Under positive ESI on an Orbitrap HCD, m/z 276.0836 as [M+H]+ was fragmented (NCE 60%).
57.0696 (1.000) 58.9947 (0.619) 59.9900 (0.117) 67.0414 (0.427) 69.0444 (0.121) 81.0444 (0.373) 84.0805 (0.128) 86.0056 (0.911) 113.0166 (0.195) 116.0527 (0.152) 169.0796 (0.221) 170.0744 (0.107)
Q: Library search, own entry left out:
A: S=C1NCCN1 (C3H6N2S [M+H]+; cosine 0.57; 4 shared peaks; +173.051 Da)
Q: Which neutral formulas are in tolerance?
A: C10H17N3O2S2 (+0.4 ppm), C9H19ClFNO3S (+1.8 ppm), C8H18ClNO7 (-3.1 ppm); 17 CHNOPSFCl formulas within 5 ppm
Q: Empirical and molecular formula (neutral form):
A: C10H17N3O2S2
Q: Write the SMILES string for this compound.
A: CC(C)(C)c1nsc(N2CC(S(C)(=O)=O)C2)n1
